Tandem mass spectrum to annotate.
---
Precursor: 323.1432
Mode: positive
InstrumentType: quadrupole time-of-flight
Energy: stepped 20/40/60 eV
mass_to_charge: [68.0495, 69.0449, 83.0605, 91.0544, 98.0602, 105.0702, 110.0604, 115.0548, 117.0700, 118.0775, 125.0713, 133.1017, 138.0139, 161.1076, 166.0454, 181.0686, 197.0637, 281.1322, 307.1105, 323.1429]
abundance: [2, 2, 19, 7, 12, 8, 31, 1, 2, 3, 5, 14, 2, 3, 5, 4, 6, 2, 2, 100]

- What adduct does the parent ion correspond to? [M+H]+
- Empirical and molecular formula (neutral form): C16H22N2O3S
- Structure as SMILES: Cc1nc(C)c(CNS(=O)(=O)c2ccc(C(C)(C)C)cc2)o1
